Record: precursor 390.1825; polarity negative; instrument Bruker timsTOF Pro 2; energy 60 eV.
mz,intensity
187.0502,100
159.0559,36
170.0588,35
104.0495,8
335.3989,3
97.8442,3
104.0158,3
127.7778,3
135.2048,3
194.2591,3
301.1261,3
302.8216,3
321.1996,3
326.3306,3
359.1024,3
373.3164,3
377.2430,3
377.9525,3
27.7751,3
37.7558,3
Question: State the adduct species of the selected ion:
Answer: [M-H]-
Question: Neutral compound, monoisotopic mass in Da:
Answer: 391.1896
Question: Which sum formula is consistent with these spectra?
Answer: C23H25N3O3
Question: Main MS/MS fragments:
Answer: 187.0502 C10H7N2O2-; 159.0559 C9H7N2O-; 104.0495 C7H6N-
Question: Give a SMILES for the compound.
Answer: Cc1ccc(C(=O)NCC(c2ccccc2)N(C)C)cc1NC(=O)c1ccco1
